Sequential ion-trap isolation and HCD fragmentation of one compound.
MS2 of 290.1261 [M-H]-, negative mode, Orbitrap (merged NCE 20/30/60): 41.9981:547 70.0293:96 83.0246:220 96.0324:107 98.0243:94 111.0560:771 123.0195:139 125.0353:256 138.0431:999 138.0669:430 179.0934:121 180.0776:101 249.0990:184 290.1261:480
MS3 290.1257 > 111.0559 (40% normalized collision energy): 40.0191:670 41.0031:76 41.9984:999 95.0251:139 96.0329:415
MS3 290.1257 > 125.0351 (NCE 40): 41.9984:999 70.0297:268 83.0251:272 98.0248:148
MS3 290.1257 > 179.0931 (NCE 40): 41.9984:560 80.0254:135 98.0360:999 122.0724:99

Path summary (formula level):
C13H16N5O3- -(C8H9N3O2)-> C5H7N2O-
C13H16N5O3- -(C8H11N3O)-> C5H5N2O2-
C13H16N5O3- -(C5H5NO2)-> C8H11N4O-
{"formula": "C13H17N5O3", "smiles": "C1CCCc2nn(CC(=O)Nc3c(C)noc3C)c(=O)n21"}
